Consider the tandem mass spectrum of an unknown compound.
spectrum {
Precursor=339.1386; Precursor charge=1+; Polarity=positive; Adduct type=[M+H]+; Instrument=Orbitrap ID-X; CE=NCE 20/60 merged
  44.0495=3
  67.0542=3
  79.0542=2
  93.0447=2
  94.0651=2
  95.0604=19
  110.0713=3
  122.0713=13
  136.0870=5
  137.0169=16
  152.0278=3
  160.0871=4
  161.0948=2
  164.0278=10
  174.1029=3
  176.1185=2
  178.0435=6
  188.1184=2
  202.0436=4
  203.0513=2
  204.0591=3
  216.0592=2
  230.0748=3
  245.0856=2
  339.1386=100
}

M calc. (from [M+H]+): 339.1386 - 1.0073 = 338.1313 Da
At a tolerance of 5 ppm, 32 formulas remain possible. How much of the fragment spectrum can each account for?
C17H18N6S -0.1 ppm, 100%
C11H17F3N6O3 -0.3 ppm, 78%
C16H20ClFN4O +1.1 ppm, 86%
C12H21F2N4O3P -1.8 ppm, 78%
C14H19FN6OS -3.5 ppm, 100%
Result: C17H18N6S (-0.1 ppm, RDBE 12). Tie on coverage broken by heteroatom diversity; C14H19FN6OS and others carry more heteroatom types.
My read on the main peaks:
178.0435 C8H8N3S+, loss of C9H11N3
164.0278 C7H6N3S+, loss of C10H13N3
137.0169 C6H5N2S+, loss of C11H14N4
122.0713 C6H8N3+, loss of C11H11N3S
95.0604 C5H7N2+, loss of C12H12N4S
Fragmentation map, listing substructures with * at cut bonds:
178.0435 *CN(C*)c1nc2cnccc2s1
137.0169 *c1nc2cnccc2s1
95.0604 *c1ncncc1C
ID: Cc1cncnc1N1CC2CN(c3nc4cnccc4s3)CC2C1  FORMULA: C17H18N6S
